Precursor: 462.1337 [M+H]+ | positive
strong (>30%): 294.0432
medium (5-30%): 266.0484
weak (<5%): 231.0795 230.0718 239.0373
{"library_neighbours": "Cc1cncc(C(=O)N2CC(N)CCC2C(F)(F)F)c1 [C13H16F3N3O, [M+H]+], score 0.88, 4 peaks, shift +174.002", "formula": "C24H20ClN5O3", "smiles": "COc1ccc(CNC(=O)c2cc(-c3cncc(Cl)c3)cnc2-c2ccccn2)nc1OC", "instrument": "Orbitrap ID-X", "collision_energy": "NCE 15/20/60 merged"}
